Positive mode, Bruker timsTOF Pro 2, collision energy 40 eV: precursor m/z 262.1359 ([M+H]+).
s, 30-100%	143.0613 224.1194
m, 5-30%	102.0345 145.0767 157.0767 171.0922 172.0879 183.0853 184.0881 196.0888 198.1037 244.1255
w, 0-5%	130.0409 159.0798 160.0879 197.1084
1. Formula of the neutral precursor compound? C14H16FN3O
2. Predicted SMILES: Cc1nc2ccccc2nc1N1CC(F)CC1CO
3. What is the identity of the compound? [(2S,4S)-4-fluoro-1-(3-methylquinoxalin-2-yl)pyrrolidin-2-yl]methanol
